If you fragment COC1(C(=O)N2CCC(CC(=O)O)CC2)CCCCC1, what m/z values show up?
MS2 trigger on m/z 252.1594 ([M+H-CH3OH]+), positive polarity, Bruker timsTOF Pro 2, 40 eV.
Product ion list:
67.0546 3
77.0389 5
79.0542 42
81.0699 100
82.0650 22
85.0649 21
95.0496 2
109.0650 41
124.0758 5
126.0916 4
128.0702 3
144.1022 4
152.0708 5
224.1648 6
Collision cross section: 160.6
